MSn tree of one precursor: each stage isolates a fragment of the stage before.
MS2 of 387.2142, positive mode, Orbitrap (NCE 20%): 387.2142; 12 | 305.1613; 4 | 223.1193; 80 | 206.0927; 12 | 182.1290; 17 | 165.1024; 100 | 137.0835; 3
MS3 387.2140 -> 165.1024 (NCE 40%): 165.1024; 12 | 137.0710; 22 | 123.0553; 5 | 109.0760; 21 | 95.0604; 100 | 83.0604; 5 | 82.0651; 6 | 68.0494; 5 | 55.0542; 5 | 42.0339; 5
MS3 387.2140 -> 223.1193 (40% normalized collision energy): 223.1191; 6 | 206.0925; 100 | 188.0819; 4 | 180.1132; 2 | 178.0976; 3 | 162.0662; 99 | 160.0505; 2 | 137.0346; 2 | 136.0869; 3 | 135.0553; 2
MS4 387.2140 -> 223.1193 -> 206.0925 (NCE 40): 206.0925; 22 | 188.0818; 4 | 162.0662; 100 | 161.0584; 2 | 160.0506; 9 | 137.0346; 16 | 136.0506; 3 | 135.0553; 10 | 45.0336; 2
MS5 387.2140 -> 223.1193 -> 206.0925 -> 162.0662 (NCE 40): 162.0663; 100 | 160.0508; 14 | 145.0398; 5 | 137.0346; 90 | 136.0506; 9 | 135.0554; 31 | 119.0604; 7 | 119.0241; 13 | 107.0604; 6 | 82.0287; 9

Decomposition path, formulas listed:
C19H27N6O3+ -(C10H14N4O2)-> C9H13N2O+
C19H27N6O3+ -(C9H12N2O)-> C10H15N4O2+ -(H3N)-> C10H12N3O2+ -(C2H4O)-> C8H8N3O+
Precursor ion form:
[M+H]+
Proposed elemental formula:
C19H26N6O3
Predicted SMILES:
C1COCCN1c1ccc(NC(=O)NC2CCCOC2c2cnn(C)c2)cn1
